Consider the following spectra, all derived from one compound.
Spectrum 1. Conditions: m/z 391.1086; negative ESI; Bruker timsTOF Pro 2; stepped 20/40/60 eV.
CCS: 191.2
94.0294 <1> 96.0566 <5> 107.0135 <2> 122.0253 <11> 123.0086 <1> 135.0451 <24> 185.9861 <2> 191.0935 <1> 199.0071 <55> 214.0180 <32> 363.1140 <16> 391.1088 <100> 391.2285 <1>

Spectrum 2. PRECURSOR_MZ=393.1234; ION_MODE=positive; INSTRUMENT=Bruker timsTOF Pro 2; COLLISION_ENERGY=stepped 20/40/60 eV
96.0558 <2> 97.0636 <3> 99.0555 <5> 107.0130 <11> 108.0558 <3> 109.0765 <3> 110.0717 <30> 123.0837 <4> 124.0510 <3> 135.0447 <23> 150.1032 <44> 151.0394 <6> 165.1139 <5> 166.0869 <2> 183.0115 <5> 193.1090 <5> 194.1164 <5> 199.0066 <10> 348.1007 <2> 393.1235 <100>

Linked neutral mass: 392.1159 from 391.1086 as [M-H]-; 392.1161 from 393.1234 as [M+H]+
1. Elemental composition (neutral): C17H20N4O5S
2. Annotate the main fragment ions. from the [M-H]- precursor, 363.1140 C16H19N4O4S-; 214.0180 C8H8NO4S-; 199.0071 C8H7O4S-; 135.0451 C8H7O2-; 96.0566 C4H6N3-
3. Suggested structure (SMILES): Cn1nccc1N1CCCC(NS(=O)(=O)c2ccc3c(c2)OCCO3)C1=O
